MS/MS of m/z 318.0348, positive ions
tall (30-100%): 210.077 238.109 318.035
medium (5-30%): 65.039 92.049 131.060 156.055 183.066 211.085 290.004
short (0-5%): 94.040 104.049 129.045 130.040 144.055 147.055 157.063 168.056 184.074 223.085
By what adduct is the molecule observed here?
[M+H]+
Composition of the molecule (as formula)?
C13H12BrN5
Exercise: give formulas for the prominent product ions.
290.004 C11H9BrN5+; 238.109 C13H12N5+; 210.077 C11H8N5+
Neutral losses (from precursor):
C2H4 (ethylene) to 290.004; BrH (hydrogen bromide) to 238.109
Structure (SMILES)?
CCn1cnc2c(Nc3cccc(Br)c3)ncnc21
Instrument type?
Orbitrap ID-X, MSn scans merged into one pseudo-MS2
CE:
NCE 20/40/45/60 merged
